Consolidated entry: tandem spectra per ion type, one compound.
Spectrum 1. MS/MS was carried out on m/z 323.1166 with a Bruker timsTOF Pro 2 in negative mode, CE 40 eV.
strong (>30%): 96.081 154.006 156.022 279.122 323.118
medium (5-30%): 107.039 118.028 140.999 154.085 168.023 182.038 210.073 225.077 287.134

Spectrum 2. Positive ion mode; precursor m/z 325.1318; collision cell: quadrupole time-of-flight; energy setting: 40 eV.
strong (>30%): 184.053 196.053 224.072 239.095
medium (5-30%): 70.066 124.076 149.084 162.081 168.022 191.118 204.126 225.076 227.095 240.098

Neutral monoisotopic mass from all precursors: 324.1239 from 323.1166 as [M-H]-, 324.1245 from 325.1318 as [M+H]+.
FORMULA: C16H21ClN2O3
FRAGMENTS: from the [M-H]- precursor, 279.122 C15H20ClN2O-; 225.077 C11H14ClN2O-; 154.085 C8H12NO2-; 118.028 C7H4NO-; 96.081 C6H10N-
SMILES: C1(CN2CCN(c3cc(OC)ccc3Cl)CC2)(C(=O)O)CC1
